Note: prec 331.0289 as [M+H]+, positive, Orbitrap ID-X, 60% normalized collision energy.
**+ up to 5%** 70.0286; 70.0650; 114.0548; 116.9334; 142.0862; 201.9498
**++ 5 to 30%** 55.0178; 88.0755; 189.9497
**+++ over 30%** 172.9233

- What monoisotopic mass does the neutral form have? 330.0215
- Which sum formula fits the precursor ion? C12H16BrN2O4+
- Fragmentation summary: 189.9497 C5H5BrNO2+; 172.9233 C5H2BrO2+; 88.0755 C4H10NO+
- Ion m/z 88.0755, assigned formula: C4H10NO+
- What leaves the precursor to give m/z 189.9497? C7H11NO2
- Which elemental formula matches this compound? C12H15BrN2O4
- Double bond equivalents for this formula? 6
- Key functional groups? amide, morpholine, furan, aryl bromide
- Name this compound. 5-bromo-N-[3-(morpholin-4-yl)-3-oxopropyl]furan-2-carboxamide
- Propose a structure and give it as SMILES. O=C(NCCC(=O)N1CCOCC1)c1ccc(Br)o1
